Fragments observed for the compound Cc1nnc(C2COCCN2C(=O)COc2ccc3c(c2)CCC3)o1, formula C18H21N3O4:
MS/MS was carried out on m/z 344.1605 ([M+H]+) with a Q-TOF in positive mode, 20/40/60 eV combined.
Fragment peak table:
70.029, 3% C3H4NO+ / 86.060, 19% C4H8NO+ / 91.055, 28% C7H7+ / 98.061, 11% C5H8NO+ / 115.055, 28% C9H7+ / 117.071, 54% C9H9+
119.086, 25% C9H11+ / 127.063, 12% C6H9NO2+ / 145.077, 3% / 147.081, 100% C10H11O+ / 175.076, 4% C11H11O2+ / 182.093, 10% C8H12N3O2+
210.088, 4% C9H12N3O3+ / 231.113, 53% / 260.129, 18% C15H18NO3+ / 344.161, 22% C18H22N3O4+
